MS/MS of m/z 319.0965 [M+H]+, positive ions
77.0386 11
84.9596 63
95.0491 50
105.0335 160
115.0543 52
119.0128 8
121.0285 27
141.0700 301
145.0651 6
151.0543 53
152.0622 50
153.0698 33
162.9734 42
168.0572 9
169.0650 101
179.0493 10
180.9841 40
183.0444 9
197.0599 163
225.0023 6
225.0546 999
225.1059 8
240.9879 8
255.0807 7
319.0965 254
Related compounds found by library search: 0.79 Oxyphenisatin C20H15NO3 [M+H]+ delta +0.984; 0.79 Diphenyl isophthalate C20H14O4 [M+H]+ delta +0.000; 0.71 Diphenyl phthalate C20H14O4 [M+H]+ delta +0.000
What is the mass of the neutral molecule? 318.0892
Suggest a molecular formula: C20H14O4
Diagnostic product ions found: 105.0335 = benzoyl
Give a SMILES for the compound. O=C1OC(c2ccc(O)cc2)(c2ccc(O)cc2)c2ccccc21
Known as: phenolphthalein
Instrument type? Orbitrap ID-X
CE: merged NCE 20/30/60
